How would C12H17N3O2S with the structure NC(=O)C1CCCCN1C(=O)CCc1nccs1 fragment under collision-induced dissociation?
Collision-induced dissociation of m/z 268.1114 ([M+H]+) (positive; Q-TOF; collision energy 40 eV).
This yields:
s (> 30 %) at m/z 112.0224 [C5H6NS+], 140.0175 [C6H6NOS+].
m (5–30 %) at m/z 98.0070 [C4H4NS+].
CCS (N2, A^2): 155.6
